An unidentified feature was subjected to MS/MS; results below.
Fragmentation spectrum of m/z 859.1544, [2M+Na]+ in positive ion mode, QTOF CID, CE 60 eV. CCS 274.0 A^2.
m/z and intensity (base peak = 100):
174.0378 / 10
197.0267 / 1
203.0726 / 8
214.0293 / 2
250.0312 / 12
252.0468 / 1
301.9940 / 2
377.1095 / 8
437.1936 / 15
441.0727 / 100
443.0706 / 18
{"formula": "C20H19FN2O3S2", "rdbe": "12", "groups": "amide; sulfone; benzene ring; thiazole; aryl fluoride", "smiles": "CN(Cc1cccc(F)c1)C(=O)CS(=O)(=O)Cc1csc(-c2ccccc2)n1"}
